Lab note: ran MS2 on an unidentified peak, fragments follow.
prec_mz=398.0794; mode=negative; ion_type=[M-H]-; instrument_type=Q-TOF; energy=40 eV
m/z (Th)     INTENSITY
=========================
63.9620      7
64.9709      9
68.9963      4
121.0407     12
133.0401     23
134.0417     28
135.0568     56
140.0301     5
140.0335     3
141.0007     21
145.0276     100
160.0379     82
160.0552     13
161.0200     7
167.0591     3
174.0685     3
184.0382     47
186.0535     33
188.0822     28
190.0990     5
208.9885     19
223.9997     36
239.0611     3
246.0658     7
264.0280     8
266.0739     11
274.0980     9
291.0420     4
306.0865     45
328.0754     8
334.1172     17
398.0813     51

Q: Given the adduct [M-H]-, what is the neutral mass? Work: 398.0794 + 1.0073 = 399.0867 Da.
Of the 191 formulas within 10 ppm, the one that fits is C17H16F3N3O3S (+0.6 ppm, RDBE 10).
Subformula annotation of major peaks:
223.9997 C7H5F3NO2S-, loss of C10H10N2O
208.9885 C7H4F3O2S-, loss of C10H11N3O
188.0822 C10H10N3O-, loss of C7H5F3O2S
145.0276 C7H4F3-, loss of C10H11N3O3S
141.0007 C6H5O2S-, loss of C11H10F3N3O
135.0568 C7H7N2O-, loss of C10H8F3NO2S
133.0401 C7H5N2O-, loss of C10H10F3NO2S
121.0407 C6H5N2O-, loss of C11H10F3NO2S
64.9709 HO2S-, loss of C17H14F3N3O
Answer: N-[1-(pyridine-2-carbonyl)pyrrolidin-3-yl]-2-(trifluoromethyl)benzene-1-sulfonamide; C17H16F3N3O3S; O=C(c1ccccn1)N1CCC(NS(=O)(=O)c2ccccc2C(F)(F)F)C1
